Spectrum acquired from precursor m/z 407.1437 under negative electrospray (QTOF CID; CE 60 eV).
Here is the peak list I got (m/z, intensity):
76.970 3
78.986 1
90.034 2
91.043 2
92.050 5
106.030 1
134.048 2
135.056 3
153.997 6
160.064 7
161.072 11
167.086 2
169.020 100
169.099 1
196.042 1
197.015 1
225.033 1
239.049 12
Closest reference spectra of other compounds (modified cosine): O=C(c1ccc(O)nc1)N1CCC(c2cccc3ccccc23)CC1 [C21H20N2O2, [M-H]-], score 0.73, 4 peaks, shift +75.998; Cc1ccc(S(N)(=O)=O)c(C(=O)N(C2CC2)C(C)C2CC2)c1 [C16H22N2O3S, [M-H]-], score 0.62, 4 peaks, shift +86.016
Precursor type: [M-H]-
What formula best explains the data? C23H24N2O3S
Key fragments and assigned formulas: 239.049 C10H11N2O3S-, 169.020 C7H7NO2S-, 161.072 C9H9N2O-, 160.064 C9H8N2O-, 153.997 C6H4NO2S-, 92.050 C6H6N-
Deduced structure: CC(NC(=O)c1ccc(NS(C)(=O)=O)cc1)C(c1ccccc1)c1ccccc1
